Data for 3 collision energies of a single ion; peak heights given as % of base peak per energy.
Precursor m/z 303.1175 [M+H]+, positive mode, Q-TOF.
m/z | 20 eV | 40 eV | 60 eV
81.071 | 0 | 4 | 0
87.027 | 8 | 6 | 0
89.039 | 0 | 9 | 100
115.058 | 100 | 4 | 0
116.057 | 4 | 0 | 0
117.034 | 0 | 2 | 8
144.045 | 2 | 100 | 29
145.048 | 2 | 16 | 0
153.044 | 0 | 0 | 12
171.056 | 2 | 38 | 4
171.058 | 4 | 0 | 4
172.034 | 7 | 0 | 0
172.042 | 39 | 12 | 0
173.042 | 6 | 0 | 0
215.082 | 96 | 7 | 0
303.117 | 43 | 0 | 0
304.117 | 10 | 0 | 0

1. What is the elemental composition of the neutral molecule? C16H18N2O2S
2. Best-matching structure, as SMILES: c1ccc2c(=O)[nH]c(C(=O)N3CCSC3CCC)cc2c1
